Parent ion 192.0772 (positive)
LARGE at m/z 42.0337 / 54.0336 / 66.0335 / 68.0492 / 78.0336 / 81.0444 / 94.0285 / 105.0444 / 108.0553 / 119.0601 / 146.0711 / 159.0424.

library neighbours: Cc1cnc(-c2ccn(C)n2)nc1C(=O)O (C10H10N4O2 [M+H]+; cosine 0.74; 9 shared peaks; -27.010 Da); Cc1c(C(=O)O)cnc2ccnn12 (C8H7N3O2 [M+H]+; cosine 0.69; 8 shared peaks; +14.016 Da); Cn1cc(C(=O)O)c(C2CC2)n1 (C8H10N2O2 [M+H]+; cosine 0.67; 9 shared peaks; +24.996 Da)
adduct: [M+H]+
formula: C9H9N3O2
fragments: 159.0424 C8H5N3O+, 146.0711 C8H8N3+
smiles: Cc1cc2ncc(C(=O)O)c(C)n2n1
name: 2,7-dimethylpyrazolo[1,5-a]pyrimidine-6-carboxylic acid
instrument: Orbitrap ID-X
collision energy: NCE 60%
